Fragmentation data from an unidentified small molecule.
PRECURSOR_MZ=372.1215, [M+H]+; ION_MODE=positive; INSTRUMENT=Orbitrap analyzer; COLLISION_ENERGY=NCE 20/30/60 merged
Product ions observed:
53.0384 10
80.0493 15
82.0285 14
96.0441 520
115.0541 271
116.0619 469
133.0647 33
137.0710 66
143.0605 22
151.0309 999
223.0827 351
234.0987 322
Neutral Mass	371.1149
Formula	C18H18ClN5O2
Rdbe	12
Smiles	Cc1cc(Cn2nnc(C(=O)N3CCC3c3ccc(Cl)cc3)c2C)on1
